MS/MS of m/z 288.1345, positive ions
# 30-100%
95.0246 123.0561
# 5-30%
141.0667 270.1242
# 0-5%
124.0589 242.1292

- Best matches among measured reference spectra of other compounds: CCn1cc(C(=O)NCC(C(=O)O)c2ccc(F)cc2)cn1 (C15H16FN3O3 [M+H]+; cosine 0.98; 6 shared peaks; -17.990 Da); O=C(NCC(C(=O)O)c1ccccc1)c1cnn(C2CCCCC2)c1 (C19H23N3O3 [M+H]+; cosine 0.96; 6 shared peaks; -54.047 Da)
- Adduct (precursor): [M+H]+
- MolecularFormula: C15H17N3O3
- NEUTRAL_LOSSES: H2O (water) to 270.1242, CH2O2 (formic acid (or H2O + CO)) to 242.1292
- Anyone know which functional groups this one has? carboxylic acid, amide, benzene ring, pyrazole
- What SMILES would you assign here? CCn1cc(C(=O)NCC(C(=O)O)c2ccccc2)cn1
- Best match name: 3-[(1-ethyl-1H-pyrazol-4-yl)formamido]-2-phenylpropanoic acid
- Instrument: Bruker timsTOF Pro 2
- Energy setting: 20/40/60 eV combined
- CCS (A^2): 166.2
